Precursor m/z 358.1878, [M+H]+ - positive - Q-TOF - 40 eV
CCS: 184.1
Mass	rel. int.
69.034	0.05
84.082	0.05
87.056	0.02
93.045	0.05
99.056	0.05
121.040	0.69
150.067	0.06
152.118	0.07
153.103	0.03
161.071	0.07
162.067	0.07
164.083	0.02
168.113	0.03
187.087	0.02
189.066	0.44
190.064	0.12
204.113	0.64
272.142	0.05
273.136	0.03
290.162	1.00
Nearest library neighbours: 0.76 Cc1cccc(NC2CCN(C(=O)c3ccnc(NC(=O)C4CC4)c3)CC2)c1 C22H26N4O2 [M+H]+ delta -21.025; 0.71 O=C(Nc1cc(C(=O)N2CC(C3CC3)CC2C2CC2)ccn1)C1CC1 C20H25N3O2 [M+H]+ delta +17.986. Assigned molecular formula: C18H23N5O3. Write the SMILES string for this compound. C1(C(=O)Nc2cc(C(=O)N3CCCC(N4CCNC4=O)C3)ccn2)CC1.
